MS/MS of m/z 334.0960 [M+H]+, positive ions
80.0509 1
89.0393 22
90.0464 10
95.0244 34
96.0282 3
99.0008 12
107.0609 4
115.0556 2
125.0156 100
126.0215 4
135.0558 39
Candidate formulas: C15H8FN9 (+0.2 ppm), C16H16ClN3O3 (+2.1 ppm), C14H12F5N3O (-4.0 ppm), C10H17F2NO9 (+4.8 ppm), C12H22Cl2FNO4 (-6.8 ppm); 76 CHNOPSFCl formulas within 10 ppm
So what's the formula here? C16H16ClN3O3
Which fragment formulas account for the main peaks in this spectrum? 135.0558 C7H7N2O+; 125.0156 C7H6Cl+; 107.0609 C6H7N2+; 95.0244 C4H3N2O+; 89.0393 C7H5+
Rings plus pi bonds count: 10
What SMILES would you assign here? O=C(O)CN(Cc1ccc(Cl)cc1)C(=O)c1cnn(C2CC2)c1
MS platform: Bruker timsTOF Pro 2
Which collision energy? 60 eV
Collision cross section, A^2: 262.1
